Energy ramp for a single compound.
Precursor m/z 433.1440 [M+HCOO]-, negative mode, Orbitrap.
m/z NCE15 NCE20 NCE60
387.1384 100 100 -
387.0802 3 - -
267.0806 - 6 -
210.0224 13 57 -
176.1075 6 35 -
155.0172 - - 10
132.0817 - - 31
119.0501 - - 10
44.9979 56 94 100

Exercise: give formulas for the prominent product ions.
387.1384 C20H23N2O4S-, 210.0224 C9H8NO3S-, 176.1075 C11H14NO-, 155.0172 C7H7O2S-, 132.0817 C9H10N-
Which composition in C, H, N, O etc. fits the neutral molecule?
C20H24N2O4S
Proposed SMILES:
CC1CN(C(=O)NCc2ccc(S(C)(=O)=O)cc2)CC(c2ccccc2)O1
